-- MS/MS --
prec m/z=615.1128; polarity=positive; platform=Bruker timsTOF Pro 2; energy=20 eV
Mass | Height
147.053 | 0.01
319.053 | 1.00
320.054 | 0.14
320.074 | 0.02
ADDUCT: [2M+Na]+
FORMULA: C13H13FN2O3S
PRECURSOR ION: C26H26F2N4NaO6S2+
GROUPS: methoxy; sulfonamide; benzene ring; pyridine; aryl fluoride
SMILES: n1cccc(OC)c1NS(=O)(=O)Cc1cccc(F)c1
